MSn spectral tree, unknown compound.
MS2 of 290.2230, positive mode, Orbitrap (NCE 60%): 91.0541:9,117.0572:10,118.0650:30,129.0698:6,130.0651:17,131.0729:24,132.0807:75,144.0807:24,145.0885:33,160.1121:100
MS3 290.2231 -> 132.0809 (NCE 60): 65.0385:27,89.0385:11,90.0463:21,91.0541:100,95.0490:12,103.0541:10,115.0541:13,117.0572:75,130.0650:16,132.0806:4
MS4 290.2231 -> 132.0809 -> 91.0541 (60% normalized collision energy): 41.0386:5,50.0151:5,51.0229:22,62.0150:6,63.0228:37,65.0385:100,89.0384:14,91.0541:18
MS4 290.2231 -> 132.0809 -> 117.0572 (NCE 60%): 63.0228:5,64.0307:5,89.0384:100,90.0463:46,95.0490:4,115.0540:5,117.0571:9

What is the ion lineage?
C17H28N3O+ -(C8H18N2O)-> C9H10N+ -(C2H3N)-> C7H7+
C17H28N3O+ -(C8H18N2O)-> C9H10N+ -(CH3)-> C8H7N+
Adduct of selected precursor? [M+H]+
Q: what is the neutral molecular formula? C17H27N3O
Best-matching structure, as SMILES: CC(C)NC(=O)CCNC1CCCN(C)c2ccccc21
